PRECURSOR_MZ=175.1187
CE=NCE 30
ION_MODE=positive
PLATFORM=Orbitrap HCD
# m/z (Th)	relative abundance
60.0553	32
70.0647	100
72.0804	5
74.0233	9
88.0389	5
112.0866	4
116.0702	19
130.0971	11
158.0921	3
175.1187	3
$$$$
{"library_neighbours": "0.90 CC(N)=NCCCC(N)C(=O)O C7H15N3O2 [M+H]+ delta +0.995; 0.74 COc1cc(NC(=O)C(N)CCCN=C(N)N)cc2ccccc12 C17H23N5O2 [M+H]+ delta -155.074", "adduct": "[M+H]+", "formula": "C6H14N4O2", "precursor_ion": "C6H15N4O2+", "fragments": "130.0971 C5H12N3O+, 116.0702 C5H10NO2+, 112.0866 C5H10N3+, 88.0389 C3H6NO2+, 74.0233 C2H4NO2+, 72.0804 C4H10N+, 70.0647 C4H8N+, 60.0553 CH6N3+", "np_class": "Amino acids and Peptides / Small peptides / Aminoacids", "smiles": "NC(N)=NCCCC(N)C(=O)O", "name": "Arginine"}
